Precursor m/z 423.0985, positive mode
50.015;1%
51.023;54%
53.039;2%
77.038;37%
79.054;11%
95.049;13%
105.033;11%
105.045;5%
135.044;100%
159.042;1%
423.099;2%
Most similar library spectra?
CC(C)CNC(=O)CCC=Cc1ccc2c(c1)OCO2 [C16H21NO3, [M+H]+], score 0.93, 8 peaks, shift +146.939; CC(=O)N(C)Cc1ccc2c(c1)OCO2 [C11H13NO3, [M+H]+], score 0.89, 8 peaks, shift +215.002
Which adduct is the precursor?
[M+H]+
Which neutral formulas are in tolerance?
C20H17F3N2O3S (+0.1 ppm), C21H21F2O3PS (-1.1 ppm), C15H29ClFO4PS2 (-1.2 ppm), C18H12ClFN10 (-1.6 ppm); 137 CHNOPSFCl formulas within 5 ppm
Neutral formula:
C20H17F3N2O3S
Exercise: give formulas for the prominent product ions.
135.044 C8H7O2+, 105.033 C7H5O+, 95.049 C6H7O+, 79.054 C6H7+, 77.038 C6H5+
Any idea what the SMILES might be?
OCc1cnc(SCc2cccc(C(F)(F)F)c2)n1Cc1ccc2c(c1)OCO2
Instrument:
Orbitrap ID-X, MSn scans merged into one pseudo-MS2
Which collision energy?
NCE 20/30/40/60 merged
